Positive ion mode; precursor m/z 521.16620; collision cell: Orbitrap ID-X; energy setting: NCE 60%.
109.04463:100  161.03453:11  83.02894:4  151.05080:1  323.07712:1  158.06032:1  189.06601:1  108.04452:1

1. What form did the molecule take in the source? [M+H]+
2. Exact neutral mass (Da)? 520.1581
3. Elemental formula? C27H25FN4O4S
4. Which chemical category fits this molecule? Benzene and substituted derivatives / Benzoic acids and derivatives
5. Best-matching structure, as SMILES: c1cc(F)ccc1CSc1nc(=O)c(Cc2cnc(OCC)nc2)cn1-c1ccc(C(=O)OCC)cc1
